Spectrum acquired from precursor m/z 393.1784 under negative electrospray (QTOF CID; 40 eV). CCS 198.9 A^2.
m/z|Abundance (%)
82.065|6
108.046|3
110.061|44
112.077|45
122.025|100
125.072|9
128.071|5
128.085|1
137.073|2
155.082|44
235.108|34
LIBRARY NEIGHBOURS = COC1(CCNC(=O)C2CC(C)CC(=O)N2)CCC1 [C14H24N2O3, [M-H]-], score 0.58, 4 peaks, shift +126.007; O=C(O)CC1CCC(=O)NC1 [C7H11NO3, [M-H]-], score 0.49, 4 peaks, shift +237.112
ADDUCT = [M+HCOO]-
FORMULA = C17H24N4O4
FRAGMENTS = 235.108 C12H15N2O3-, 155.082 C7H11N2O2-, 122.025 C6H4NO2-, 112.077 C6H10NO-, 110.061 C6H8NO-
SMILES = C1CC(C(NC(=O)NCc2ccoc2)c2nc(C(C)C)no2)CCO1
NAME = 3-[(furan-3-yl)methyl]-1-[(oxan-4-yl)[3-(propan-2-yl)-1,2,4-oxadiazol-5-yl]methyl]urea
